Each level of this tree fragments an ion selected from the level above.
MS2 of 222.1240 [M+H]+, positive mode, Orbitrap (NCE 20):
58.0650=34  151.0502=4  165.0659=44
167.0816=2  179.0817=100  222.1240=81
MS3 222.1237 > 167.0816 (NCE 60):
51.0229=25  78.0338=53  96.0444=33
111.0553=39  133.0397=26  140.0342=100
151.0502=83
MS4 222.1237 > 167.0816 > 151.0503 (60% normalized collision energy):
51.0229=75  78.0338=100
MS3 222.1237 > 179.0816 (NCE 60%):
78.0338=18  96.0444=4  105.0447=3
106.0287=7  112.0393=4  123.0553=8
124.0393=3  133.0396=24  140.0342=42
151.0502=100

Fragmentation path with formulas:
C11H16N3O2+ -(C3H5N)-> C8H11N2O2+ -(CH4)-> C7H7N2O2+
C11H16N3O2+ -(C2H5N)-> C9H11N2O2+
Formula	C11H15N3O2
Smiles	O=C(O)c1ccc(N2CCCNCC2)nc1
